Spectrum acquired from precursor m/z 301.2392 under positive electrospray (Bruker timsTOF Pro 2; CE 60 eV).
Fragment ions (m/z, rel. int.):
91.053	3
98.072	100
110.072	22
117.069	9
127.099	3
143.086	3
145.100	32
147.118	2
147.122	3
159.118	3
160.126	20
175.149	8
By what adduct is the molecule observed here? [M+H]+
Any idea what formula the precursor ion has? C18H29N4+
Top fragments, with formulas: 175.149 C13H19+, 160.126 C12H16+, 110.072 C5H8N3+, 98.072 C4H8N3+
Write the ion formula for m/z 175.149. C13H19+
Elemental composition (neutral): C18H28N4
Groups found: secondary amine; benzene ring
2D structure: Cc1nnc(CNC(C)(C)c2ccc(C(C)(C)C)cc2)n1C
